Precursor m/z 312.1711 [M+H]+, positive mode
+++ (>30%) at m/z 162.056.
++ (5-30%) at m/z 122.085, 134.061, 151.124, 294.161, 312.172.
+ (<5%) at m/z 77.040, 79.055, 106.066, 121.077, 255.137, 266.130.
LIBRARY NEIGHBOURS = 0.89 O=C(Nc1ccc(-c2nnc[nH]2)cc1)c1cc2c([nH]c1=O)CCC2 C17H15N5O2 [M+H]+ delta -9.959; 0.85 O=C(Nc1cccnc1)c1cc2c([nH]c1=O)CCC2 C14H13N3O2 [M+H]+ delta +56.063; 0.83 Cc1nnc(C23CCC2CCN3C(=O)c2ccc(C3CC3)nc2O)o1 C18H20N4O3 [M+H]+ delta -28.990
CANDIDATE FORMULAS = C18H21N3O2 (+1.4 ppm), C13H24F3N3S (-1.5 ppm), C13H22ClN7 (+4.2 ppm); 25 CHNOPSFCl formulas within 10 ppm
FORMULA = C18H21N3O2
FRAGMENTS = 162.056 C9H8NO2+; 151.124 C9H15N2+; 122.085 C7H10N2+
DIAGNOSTIC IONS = 77.040 = phenyl
SMILES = CCN(C)c1cccc(NC(=O)c2cc3c([nH]c2=O)CCC3)c1
INSTRUMENT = Bruker timsTOF Pro 2
COLLISION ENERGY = 20/40/60 eV combined
CCS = 183.3
